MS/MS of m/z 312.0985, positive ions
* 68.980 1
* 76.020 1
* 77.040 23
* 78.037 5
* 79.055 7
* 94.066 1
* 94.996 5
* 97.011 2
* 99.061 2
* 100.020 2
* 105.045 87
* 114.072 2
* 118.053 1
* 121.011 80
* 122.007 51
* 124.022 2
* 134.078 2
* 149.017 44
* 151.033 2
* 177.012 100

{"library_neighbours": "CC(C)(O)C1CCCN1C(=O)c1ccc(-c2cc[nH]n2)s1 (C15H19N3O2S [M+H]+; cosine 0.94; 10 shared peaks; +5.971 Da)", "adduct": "[M+H]+", "neutral_mass": "311.0904", "formula": "C14H15F2N3OS", "smiles": "C1(F)(F)CCC(C)N(C(=O)c2ccc(-c3cc[nH]n3)s2)C1", "instrument": "Bruker timsTOF Pro 2", "collision_energy": "60 eV", "ccs": "167.7"}
